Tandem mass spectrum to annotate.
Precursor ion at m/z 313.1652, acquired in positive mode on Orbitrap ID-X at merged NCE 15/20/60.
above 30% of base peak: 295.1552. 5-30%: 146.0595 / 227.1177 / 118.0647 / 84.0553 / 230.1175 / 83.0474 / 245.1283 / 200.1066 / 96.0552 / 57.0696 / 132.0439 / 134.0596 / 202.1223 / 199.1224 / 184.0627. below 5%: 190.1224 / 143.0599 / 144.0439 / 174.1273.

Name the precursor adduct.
[M+H]+
Fragment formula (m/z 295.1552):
C17H19N4O+
What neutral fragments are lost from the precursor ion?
H2O (water) to 295.1552
Formula:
C17H20N4O2
Double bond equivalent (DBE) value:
10
SMILES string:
CC(C)Cn1ccc2c(OCC(=O)Nc3ccn[nH]3)cccc21
